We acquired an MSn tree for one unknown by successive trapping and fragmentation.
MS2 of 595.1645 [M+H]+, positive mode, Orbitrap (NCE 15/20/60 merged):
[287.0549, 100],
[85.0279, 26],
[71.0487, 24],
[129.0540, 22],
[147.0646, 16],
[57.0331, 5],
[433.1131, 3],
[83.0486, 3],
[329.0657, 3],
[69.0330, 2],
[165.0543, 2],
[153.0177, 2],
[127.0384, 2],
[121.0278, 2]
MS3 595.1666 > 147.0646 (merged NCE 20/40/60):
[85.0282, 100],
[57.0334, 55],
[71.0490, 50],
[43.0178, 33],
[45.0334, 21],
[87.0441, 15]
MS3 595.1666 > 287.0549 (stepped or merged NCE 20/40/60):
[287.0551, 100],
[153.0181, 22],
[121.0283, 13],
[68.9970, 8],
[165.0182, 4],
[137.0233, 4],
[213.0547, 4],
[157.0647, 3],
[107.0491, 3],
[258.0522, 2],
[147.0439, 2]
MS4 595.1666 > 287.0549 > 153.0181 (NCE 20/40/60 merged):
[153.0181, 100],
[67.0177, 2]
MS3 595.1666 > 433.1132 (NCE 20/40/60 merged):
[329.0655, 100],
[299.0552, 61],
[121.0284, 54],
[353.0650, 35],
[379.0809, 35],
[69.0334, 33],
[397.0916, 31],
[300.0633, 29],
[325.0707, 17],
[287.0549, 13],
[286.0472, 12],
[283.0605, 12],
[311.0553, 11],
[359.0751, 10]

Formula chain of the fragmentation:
C27H31O15+ -(C21H20O11)-> C6H11O4+
C27H31O15+ -(C12H20O9)-> C15H11O6+ -(C8H6O2)-> C7H5O4+
C27H31O15+ -(C6H10O5)-> C21H21O10+
formula: C27H30O15
np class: Shikimates and Phenylpropanoids / Flavonoids / Flavonols
name: Kaempferol-3-O-glucosyl(1-2)rhamnoside
smiles: CC1OC(Oc2c(-c3ccc(O)cc3)oc3cc(O)cc(O)c3c2=O)C(OC2OC(CO)C(O)C(O)C2O)C(O)C1O
reported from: Ginkgo biloba
